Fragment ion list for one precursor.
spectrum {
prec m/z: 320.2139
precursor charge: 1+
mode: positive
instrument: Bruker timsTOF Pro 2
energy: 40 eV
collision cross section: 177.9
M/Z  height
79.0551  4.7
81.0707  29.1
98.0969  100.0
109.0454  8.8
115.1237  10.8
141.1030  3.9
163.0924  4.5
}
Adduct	[M+H]+
Formula	C18H26FN3O
Groups	primary amine; urea; benzene ring; aryl fluoride
Smiles	NC1CCCCC1NC(=O)NC1CCC(c2cccc(F)c2)C1
